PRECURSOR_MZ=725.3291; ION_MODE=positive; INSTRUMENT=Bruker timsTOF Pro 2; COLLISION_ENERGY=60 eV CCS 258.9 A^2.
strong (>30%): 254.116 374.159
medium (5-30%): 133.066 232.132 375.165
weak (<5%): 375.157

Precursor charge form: [2M+Na]+. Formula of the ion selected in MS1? C38H42N10NaO4+. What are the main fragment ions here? 374.159 C19H21N5NaO2+, 254.116 C14H17NNaO2+, 133.066 C9H9O+. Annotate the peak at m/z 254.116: C14H17NNaO2+. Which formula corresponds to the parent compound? C19H21N5O2. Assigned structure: COC1CC(c2nnc3cnccn23)N(Cc2ccc3c(c2)CCO3)C1.
